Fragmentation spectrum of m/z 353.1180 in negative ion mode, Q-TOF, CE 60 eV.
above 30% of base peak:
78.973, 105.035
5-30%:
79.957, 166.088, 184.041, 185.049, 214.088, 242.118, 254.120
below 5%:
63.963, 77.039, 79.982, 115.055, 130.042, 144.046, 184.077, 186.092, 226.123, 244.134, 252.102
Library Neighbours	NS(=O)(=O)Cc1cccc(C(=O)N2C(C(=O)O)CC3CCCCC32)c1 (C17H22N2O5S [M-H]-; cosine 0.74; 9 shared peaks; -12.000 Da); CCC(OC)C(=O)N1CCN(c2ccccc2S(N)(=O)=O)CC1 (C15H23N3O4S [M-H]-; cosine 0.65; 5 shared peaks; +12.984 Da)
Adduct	[M-H]-
Neutral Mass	354.1249
Formula	C16H22N2O5S
Rdbe	7
Smiles	NS(=O)(=O)Cc1cccc(C(=O)N2CCCCC2CCC(=O)O)c1
